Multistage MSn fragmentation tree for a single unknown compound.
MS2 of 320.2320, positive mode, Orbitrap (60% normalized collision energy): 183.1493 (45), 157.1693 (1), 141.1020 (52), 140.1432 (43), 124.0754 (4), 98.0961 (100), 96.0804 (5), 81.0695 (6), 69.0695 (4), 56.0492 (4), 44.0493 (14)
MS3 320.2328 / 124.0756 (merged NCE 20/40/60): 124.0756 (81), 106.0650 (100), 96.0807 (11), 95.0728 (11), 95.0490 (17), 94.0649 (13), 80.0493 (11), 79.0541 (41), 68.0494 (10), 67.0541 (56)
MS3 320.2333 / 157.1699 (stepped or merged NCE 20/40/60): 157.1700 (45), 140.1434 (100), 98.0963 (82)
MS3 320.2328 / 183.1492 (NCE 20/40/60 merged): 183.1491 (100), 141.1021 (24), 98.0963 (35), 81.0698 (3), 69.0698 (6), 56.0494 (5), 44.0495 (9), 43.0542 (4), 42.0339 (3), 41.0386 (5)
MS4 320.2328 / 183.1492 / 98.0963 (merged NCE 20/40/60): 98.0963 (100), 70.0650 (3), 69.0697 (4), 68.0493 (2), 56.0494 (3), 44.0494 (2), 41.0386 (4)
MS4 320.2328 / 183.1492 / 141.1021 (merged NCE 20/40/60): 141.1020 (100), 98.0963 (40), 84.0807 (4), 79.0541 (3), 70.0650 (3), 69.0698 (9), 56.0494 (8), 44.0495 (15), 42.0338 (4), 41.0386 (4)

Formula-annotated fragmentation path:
C18H30N3O2+, minus C11H20N2O gives C7H10NO+
C18H30N3O2+, minus C9H9NO2 gives C9H21N2+
C18H30N3O2+, minus C8H11NO gives C10H19N2O+, minus C4H7NO gives C6H12N+
C18H30N3O2+, minus C8H11NO gives C10H19N2O+, minus C3H6 gives C7H13N2O+
What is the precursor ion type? [M+H]+. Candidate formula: C18H29N3O2. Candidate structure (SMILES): c1cccc(OCCNC(=O)NCC2CCN(C(C)C)CC2)c1.
